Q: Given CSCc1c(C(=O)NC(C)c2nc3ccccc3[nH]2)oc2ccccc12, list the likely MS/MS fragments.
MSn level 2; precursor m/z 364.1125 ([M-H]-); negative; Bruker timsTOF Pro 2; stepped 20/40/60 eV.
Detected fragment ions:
Minor (below 5%):
318.1246 [C19H16N3O2-]
Intermediate (5-30%):
186.0675 [C10H8N3O-]	316.1093 [C19H14N3O2-]	172.0409 [C10H6NO2-]	117.0461 [C7H5N2-]	220.0437 [C11H10NO2S-]	158.0727 [C9H8N3-]
Dominant (above 30% of base peak):
364.1130 [C20H18N3O2S-]	143.0617 [C9H7N2-]
CCS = 194.3
